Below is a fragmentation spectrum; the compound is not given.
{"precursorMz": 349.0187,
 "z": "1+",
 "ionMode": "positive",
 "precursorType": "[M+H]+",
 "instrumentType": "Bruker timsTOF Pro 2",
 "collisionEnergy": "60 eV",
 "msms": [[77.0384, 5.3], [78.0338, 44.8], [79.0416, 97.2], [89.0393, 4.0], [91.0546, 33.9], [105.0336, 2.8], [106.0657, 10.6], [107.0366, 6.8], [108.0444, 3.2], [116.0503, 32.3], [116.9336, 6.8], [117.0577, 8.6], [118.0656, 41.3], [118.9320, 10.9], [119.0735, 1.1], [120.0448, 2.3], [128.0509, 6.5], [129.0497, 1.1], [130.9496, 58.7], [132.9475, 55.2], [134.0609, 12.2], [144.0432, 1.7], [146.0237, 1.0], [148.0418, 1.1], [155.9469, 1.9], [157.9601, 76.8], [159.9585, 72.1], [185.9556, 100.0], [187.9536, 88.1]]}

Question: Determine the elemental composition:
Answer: C15H13BrN2O3
Question: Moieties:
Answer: carboxylic acid, amide, benzene ring, aryl bromide
Question: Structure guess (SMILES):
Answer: Cn1cc(Br)cc1C(=O)N1CC(C(=O)O)c2ccccc21
Question: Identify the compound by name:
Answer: 1-(4-bromo-1-methyl-1H-pyrrole-2-carbonyl)-2,3-dihydro-1H-indole-3-carboxylic acid
